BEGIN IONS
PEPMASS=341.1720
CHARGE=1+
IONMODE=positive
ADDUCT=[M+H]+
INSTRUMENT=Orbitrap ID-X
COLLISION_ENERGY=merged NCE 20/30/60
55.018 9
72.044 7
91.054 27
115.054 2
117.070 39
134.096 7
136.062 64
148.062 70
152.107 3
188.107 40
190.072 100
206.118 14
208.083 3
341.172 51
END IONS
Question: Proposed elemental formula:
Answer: C17H20N6O2
Question: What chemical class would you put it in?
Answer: Organic acids and derivatives > Carboxylic acids and derivatives
Question: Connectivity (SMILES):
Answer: O=C(CCNc1ncnc2nc[nH]c12)NC(CO)Cc1ccccc1
